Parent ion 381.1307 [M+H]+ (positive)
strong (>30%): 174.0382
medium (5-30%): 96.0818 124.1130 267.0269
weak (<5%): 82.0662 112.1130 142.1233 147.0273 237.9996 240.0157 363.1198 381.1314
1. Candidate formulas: C18H24N2O3S2 (+1.5 ppm), C13H25ClF3N2O3P (-2.4 ppm), C18H17ClN8 (-8.0 ppm); 141 CHNOPSFCl formulas within 10 ppm
2. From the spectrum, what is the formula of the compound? C18H24N2O3S2
3. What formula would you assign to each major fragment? 174.0382 C10H8NS+, 124.1130 C8H14N+, 96.0818 C6H10N+
4. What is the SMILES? c1ccc(S(=O)(=O)N2CCC(CO)(CCC)C2)cc1-c1nc(C)cs1
5. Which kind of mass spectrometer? Bruker timsTOF Pro 2
6. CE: 40 eV
7. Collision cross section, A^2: 186.4
